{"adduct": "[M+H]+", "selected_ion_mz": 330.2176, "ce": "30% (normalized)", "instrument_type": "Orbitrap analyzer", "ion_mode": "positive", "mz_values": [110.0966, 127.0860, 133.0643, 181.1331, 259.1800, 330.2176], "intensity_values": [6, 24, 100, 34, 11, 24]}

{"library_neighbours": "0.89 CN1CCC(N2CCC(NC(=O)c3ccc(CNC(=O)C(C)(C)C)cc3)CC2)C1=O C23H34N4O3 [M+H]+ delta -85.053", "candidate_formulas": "C19H27N3O2 (0.0 ppm), C16H31ClF3N (+1.9 ppm), C14H27F4N3O (+3.9 ppm); 11 CHNOPSFCl formulas within 5 ppm", "formula": "C19H27N3O2", "fragments": "259.1800 C16H23N2O+; 181.1331 C10H17N2O+; 133.0643 C9H9O+; 127.0860 C6H11N2O+; 110.0966 C7H12N+", "smiles": "CCc1ccccc1C(=O)NC1CCN(C2CCN(C)C2=O)CC1"}
